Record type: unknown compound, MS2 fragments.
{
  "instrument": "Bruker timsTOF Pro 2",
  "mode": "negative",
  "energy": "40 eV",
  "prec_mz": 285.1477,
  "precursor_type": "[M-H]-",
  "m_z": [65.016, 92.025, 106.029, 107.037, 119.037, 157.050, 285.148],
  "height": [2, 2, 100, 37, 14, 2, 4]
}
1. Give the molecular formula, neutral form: C14H18N6O
2. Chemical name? 5-({[(2S,3R)-2-(1-ethyl-1H-pyrazol-4-yl)oxolan-3-yl]methyl}amino)-1H-pyrazole-4-carbonitrile
3. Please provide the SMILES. CCn1cc(C2OCCC2CNc2[nH]ncc2C#N)cn1
